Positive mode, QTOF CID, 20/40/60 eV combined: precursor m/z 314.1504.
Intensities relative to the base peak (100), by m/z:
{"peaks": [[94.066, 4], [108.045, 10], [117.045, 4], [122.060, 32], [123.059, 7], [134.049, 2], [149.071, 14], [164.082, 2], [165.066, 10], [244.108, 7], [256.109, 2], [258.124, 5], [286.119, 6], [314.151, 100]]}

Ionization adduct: [M+H]+
Which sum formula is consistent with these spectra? C17H19N3O3
Present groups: methoxy; pyridine
Enter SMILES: COc1ccc(Cc2noc(C34CC3COC43CCC3)n2)cn1
